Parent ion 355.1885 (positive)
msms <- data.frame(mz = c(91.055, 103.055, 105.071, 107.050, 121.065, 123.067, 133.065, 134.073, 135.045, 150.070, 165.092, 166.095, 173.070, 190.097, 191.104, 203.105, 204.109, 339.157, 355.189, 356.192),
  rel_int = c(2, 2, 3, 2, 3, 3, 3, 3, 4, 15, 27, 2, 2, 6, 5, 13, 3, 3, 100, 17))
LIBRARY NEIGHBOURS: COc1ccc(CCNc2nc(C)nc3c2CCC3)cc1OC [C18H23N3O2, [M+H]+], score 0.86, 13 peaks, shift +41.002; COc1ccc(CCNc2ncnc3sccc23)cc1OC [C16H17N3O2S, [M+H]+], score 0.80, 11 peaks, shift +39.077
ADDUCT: [M+H]+
CANDIDATE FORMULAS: C18H22N6O2 (+2.3 ppm), C16H27N4O3P (-2.4 ppm), C10H23F5N6O2 (+2.7 ppm), C13H22F4N6O (+5.9 ppm); 51 CHNOPSFCl formulas within 10 ppm
FORMULA: C18H22N6O2
FRAGMENTS: 203.105 C9H11N6+; 191.104 C8H11N6+; 165.092 C10H13O2+; 150.070 C9H10O2+; 135.045 C8H7O2+
RDBE: 11
SMILES: COc1ccc(CCNc2cc(-n3nc(C)cc3N)ncn2)cc1OC
INSTRUMENT: Bruker timsTOF Pro 2
COLLISION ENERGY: 20/40/60 eV combined
CCS: 174.5
